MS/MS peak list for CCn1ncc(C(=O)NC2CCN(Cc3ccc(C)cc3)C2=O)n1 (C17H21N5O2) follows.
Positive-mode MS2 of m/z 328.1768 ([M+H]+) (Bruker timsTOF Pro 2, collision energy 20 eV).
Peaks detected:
Product m/z	105.0705	188.1074	208.1200	224.1148	282.1723	310.1668	328.1775
Abundance	100	11	2	5	3	14	37
